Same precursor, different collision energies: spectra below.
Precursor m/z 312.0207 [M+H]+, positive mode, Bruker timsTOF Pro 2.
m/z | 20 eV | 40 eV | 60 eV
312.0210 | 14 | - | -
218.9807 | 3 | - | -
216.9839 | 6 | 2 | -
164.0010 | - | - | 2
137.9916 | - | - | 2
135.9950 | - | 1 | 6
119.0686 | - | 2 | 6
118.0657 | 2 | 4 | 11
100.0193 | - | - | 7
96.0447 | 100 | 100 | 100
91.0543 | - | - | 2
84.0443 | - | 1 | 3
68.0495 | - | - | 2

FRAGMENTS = 96.0447 C5H6NO+
FORMULA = C12H10ClN3O3S
SMILES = Cc1cnc(CNS(=O)(=O)c2cccc(Cl)c2C#N)o1
